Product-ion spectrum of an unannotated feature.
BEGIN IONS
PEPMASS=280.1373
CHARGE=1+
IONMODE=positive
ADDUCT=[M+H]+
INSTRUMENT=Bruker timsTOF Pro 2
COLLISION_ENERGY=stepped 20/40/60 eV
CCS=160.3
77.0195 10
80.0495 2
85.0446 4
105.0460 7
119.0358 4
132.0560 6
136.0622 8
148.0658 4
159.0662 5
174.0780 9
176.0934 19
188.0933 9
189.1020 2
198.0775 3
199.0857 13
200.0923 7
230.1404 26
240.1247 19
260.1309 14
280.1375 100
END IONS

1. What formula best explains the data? C13H15F2N5
2. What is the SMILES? CC1(CNc2ncnc3c2ncn3C2CC2)CC1(F)F
